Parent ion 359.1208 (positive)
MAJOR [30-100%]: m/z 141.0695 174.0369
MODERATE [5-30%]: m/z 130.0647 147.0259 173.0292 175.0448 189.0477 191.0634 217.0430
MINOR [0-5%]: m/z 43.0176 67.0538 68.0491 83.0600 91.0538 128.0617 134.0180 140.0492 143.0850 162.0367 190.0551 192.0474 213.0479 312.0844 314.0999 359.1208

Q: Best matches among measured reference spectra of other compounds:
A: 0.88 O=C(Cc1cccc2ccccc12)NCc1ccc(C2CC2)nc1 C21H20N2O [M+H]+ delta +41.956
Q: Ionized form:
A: [M+H]+
Q: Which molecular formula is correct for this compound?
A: C22H18N2OS
Q: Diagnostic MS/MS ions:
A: 91.0538 = benzyl/tropylium
Q: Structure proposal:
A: O=C(Cc1cccc2ccccc12)NCc1cncc(-c2ccsc2)c1
Q: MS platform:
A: Orbitrap ID-X
Q: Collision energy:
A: 60% (normalized)
